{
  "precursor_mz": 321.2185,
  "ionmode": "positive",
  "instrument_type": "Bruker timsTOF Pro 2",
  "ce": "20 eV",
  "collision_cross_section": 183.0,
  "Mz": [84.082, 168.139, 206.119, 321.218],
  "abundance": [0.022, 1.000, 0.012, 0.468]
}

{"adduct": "[M+H]+", "candidate_formulas": "C15H29FN2O4 (+0.3 ppm), C18H28N2O3 (+3.8 ppm), C12H29N6O2P (+7.1 ppm); 16 CHNOPSFCl formulas within 10 ppm", "formula": "C18H28N2O3", "precursor_ion": "C18H29N2O3+", "diagnostic_ions": "84.082 = tetrahydropyridinium (piperidine type)", "smiles": "COc1cc(NC2CCN(CC3(O)CCC3)CC2)cc(OC)c1"}
